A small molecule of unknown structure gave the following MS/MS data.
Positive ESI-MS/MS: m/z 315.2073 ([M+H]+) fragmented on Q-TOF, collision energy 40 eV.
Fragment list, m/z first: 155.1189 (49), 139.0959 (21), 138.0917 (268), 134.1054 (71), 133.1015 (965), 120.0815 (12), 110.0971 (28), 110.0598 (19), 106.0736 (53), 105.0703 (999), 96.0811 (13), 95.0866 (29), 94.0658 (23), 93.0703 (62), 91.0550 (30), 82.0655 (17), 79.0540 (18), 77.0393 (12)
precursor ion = C19H27N2O2+
formula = C19H26N2O2
groups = amide; lactam; benzene ring
smiles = Cc1ccccc1C(C)(C)C(=O)NC1CCC(=O)NC12CCC2
